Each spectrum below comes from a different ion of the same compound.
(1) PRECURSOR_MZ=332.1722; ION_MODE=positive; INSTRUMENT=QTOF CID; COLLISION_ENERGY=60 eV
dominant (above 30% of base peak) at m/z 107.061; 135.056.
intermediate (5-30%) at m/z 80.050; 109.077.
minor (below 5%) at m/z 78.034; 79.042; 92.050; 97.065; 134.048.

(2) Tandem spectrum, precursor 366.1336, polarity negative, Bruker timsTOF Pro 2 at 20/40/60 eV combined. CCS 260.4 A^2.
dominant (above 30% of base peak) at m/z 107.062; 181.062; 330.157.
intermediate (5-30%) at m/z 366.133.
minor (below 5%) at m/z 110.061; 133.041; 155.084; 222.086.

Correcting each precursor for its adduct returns 331.1649 from 332.1722 as [M+H]+, 331.1642 from 366.1336 as [M+Cl]-.
formula	C16H21N5O3
fragments	from the [M+H]+ precursor, 135.056 C7H7N2O+; 109.077 C6H9N2+; 107.061 C6H7N2+; 92.050 C6H6N+; 80.050 C5H6N+
smiles	Cc1noc(C(NC(=O)Nc2cnccc2C)C2CCOCC2)n1
